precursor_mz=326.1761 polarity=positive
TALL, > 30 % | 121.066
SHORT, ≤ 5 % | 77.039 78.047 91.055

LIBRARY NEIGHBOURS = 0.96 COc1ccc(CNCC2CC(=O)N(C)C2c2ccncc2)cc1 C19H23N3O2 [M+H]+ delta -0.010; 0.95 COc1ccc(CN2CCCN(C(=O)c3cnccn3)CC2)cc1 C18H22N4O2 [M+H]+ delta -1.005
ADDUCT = [M+H]+
FORMULA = C20H23NO3
FRAGMENTS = 121.066 C8H9O+
SMILES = COc1ccc(CN(C(=O)CCc2ccccc2O)C2CC2)cc1
INSTRUMENT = Bruker timsTOF Pro 2
COLLISION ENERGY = 40 eV
CCS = 179.2
